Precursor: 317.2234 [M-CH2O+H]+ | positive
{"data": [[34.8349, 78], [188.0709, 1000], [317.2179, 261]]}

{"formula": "C20H30N2O3", "fragments": "188.0709 C11H10NO2+", "smiles": "COc1cccc(CC(=O)N2CCCC(CNC(=O)C(C)(C)C)C2)c1", "name": "N-({1-[2-(3-methoxyphenyl)acetyl]piperidin-3-yl}methyl)-2,2-dimethylpropanamide", "instrument": "Bruker timsTOF Pro 2", "collision_energy": "20 eV", "ccs": "177.6"}
